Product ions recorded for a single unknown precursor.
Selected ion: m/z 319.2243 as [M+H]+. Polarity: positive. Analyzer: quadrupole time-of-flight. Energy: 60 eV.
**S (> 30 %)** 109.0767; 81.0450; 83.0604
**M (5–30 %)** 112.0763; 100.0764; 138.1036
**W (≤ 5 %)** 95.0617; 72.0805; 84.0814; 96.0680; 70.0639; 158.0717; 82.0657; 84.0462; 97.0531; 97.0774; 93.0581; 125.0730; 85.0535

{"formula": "C16H26N6O", "smiles": "C1(CNCc2cnn(CC)c2)OCCN(C)C1c1cncn1C"}
